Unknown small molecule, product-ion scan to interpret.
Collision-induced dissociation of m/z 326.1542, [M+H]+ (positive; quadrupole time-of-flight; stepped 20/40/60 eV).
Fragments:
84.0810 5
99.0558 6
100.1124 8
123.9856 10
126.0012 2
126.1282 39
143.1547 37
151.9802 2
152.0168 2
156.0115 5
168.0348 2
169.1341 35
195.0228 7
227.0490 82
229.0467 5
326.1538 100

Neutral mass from [M+H]+: 326.1542 - 1.0073 = 325.1469 Da.
Filtering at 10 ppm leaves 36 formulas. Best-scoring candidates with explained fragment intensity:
C13H17F2N7O +2.0 ppm, 74%
C15H23N3O3S +2.8 ppm, 97%
C13H25F2N3S2 +3.5 ppm, 69%
C14H25ClFNO4 +4.0 ppm, 58%
C10H24ClN7OS +5.4 ppm, 56%
In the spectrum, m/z 143.1547 is attributed to C8H19N2+ from C15H23N3O3S, which C13H17F2N7O cannot reproduce.
Assigned: C15H23N3O3S; ppm error +2.8; rings + double bonds 6.
The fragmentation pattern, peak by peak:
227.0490 C9H11N2O3S+, loss of C6H13N
195.0228 C8H7N2O2S+, loss of C7H17NO
169.1341 C9H17N2O+, loss of C6H7NO2S
143.1547 C8H19N2+, loss of C7H5NO3S
126.1282 C8H16N+, loss of C7H8N2O3S
123.9856 C5H2NOS+, loss of C10H22N2O2
100.1124 C6H14N+, loss of C9H10N2O3S
So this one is methyl 5-({[2-(4-methylpiperidin-1-yl)ethyl]carbamoyl}amino)thiophene-3-carboxylate, C15H23N3O3S, with SMILES COC(=O)c1csc(NC(=O)NCCN2CCC(C)CC2)c1.
